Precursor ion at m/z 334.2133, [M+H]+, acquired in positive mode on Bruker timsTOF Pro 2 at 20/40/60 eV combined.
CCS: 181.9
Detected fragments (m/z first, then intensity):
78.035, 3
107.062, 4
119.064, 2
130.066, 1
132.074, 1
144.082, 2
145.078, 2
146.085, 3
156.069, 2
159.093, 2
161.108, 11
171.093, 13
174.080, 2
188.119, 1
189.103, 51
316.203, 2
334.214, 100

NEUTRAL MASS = 333.2052
PRECURSOR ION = C18H28N3O3+
FRAGMENTS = 189.103 C11H13N2O+, 171.093 C11H11N2+, 161.108 C10H13N2+, 107.062 C6H7N2+
FORMULA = C18H27N3O3
RDBE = 7
GROUPS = amide; alcohol; pyridine; pyrrolidine
SMILES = CC1CN(c2ccccn2)CC1C(=O)NCC1(CO)CCOCC1
NAME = (3S,4S)-N-{[4-(hydroxymethyl)oxan-4-yl]methyl}-4-methyl-1-(pyridin-2-yl)pyrrolidine-3-carboxamide
